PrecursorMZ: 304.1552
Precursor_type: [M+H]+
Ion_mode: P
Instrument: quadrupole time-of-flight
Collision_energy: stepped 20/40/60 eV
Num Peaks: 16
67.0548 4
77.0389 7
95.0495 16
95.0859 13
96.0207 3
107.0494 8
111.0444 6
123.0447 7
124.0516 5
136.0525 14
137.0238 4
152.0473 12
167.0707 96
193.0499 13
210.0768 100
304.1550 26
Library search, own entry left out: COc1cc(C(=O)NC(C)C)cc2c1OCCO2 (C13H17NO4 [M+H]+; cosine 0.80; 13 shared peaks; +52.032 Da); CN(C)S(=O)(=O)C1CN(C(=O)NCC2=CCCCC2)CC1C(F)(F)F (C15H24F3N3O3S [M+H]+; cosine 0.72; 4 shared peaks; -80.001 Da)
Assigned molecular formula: C17H21NO4
SMILES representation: COc1cc(C(=O)NC2(C)CC=CCC2)cc2c1OCCO2
